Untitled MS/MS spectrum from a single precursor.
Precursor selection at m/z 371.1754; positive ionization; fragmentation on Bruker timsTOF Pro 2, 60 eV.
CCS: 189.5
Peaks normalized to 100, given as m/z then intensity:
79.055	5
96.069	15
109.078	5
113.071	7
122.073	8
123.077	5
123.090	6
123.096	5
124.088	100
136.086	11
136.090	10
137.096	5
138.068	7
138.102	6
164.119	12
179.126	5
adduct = [M+H]+
formula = C16H26N4O4S
groups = lactam, sulfonamide, pyrazole
smiles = Cc1cc(N2CCCC(NS(=O)(=O)CCC3CCCO3)C2=O)n(C)n1
